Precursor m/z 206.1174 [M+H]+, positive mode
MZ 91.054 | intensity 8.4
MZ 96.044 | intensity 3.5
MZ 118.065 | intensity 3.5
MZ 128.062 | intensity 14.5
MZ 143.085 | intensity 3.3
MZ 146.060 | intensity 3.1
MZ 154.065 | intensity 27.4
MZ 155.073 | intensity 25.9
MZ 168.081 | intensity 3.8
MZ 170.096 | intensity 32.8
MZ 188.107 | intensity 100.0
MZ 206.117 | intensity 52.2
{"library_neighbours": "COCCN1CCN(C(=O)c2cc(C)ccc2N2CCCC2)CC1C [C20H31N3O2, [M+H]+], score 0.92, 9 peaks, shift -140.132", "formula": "C12H15NO2", "fragments": "188.107 C12H14NO+, 170.096 C12H12N+, 154.065 C11H8N+", "smiles": "C1CCCN1c1ccc(C)cc1C(=O)O", "instrument": "Orbitrap ID-X", "collision_energy": "merged NCE 20/30/60"}
